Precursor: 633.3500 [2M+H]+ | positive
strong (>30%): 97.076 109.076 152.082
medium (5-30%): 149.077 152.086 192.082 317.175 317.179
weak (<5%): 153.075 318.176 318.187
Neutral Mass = 316.1699
Formula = C17H21FN4O
Smiles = Cc1c(CNC(=O)N2CCCC2c2ccc(F)cc2)cnn1C
Instrument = Bruker timsTOF Pro 2
Collision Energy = 60 eV
Ccs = 238.9
